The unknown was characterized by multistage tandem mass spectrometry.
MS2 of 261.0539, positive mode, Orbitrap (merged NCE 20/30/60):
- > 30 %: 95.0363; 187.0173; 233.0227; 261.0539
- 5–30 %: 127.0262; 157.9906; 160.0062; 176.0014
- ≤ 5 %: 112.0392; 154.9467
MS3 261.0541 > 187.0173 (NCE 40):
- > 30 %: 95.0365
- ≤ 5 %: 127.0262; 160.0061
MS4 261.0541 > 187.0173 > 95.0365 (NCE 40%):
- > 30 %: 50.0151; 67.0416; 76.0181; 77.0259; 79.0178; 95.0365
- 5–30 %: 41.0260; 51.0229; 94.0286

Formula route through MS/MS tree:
C9H13N2O5S+ -(C3H6O2)-> C6H7N2O3S+ -(CH2NO2S)-> C5H5NO+
{"adduct": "[M+H]+", "formula": "C9H12N2O5S", "smiles": "CCOc1ccc(S(=O)(=O)NCC(=O)O)cn1"}
